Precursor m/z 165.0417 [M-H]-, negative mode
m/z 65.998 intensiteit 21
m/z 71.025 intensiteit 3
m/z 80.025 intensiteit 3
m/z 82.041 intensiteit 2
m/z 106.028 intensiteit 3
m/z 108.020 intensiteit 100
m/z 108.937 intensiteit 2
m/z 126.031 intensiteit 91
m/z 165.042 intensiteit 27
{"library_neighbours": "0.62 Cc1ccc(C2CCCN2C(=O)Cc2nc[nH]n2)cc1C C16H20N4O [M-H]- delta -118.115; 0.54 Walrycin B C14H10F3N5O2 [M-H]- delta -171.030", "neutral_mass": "166.0491", "formula": "C6H6N4O2", "fragments": "106.028 C4H2N4-", "class": "Imidazopyrimidines / Purines and purine derivatives", "np_class": "Alkaloids > Pseudoalkaloids", "smiles": "[nH]1c(=O)n(C)c(=O)c2[nH]cnc12", "name": "1-methylxanthine", "reported_from": "Camellia sinensis", "instrument": "Orbitrap ID-X", "collision_energy": "NCE 45"}
